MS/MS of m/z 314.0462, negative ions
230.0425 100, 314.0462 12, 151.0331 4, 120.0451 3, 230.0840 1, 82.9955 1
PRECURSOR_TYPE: [M-H]-
Formulas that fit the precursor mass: C11H19ClFNO2S2 (+1.6 ppm), C14H12F3NO2S (-1.9 ppm), C13H15Cl2N3O2 (-2.1 ppm); 30 CHNOPSFCl formulas within 5 ppm
Formula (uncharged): C14H12F3NO2S
SMILES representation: O=C(NCC(O)c1cccs1)c1cccc(C(F)(F)F)c1
Instrument: Orbitrap ID-X
Which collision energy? NCE 20
